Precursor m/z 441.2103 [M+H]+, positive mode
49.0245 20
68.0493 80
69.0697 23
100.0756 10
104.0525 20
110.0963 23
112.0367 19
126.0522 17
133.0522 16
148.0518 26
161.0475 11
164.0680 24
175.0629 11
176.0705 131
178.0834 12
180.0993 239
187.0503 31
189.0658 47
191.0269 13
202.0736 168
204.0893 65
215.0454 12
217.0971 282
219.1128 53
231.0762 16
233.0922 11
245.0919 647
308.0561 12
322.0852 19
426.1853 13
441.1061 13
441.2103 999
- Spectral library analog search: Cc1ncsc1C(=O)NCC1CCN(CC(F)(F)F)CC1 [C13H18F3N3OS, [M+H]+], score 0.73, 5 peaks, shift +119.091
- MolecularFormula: C21H27F3N4O3
- List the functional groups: amide, methoxy, tertiary amine, benzene ring, piperidine, pyrazole, trifluoromethyl
- Structure, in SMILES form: COc1ccc(OC)cc1-c1cc(C(=O)NCC2CCN(CC(F)(F)F)CC2)n(C)n1
- Instrument: Orbitrap ID-X
- Which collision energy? merged NCE 20/45/60
